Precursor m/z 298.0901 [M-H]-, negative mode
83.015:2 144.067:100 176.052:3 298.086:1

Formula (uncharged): C14H15F2NO4. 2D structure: O=C(O)CC1COCCN1C(=O)Cc1c(F)cccc1F. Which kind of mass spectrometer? Bruker timsTOF Pro 2. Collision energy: 20 eV. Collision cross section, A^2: 178.3.
